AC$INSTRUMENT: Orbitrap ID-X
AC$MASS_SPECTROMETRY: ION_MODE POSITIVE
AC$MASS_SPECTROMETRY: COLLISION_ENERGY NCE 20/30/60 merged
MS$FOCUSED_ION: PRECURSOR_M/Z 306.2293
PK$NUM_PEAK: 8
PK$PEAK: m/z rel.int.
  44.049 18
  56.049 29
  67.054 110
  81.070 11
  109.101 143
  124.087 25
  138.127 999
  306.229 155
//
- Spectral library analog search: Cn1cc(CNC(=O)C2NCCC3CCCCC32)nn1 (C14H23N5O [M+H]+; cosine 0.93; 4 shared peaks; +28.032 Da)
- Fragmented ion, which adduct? [M+H]+
- Proposed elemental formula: C16H27N5O
- Exercise: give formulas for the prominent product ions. 138.127 C9H16N+; 109.101 C8H13+; 67.054 C5H7+
- In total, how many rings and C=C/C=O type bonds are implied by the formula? 6
- Top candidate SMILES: CCn1nc(C)c(CNC(=O)C2NCCC3CCCCC32)n1
- Exam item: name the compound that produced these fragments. N-[(2-ethyl-5-methyl-2H-1,2,3-triazol-4-yl)methyl]-decahydroisoquinoline-1-carboxamide
